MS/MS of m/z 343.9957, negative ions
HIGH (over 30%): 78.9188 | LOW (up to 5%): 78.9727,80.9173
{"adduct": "[M-H]-", "formula": "C13H16BrNO3S", "fragments": "78.9188 Br-", "rdbe": "6", "smiles": "CC(C(=O)N1CCC(C(=O)O)CC1)c1ccc(Br)s1", "name": "1-[2-(5-bromothiophen-2-yl)propanoyl]piperidine-4-carboxylic acid", "instrument": "Bruker timsTOF Pro 2", "collision_energy": "60 eV", "ccs": "188.0"}
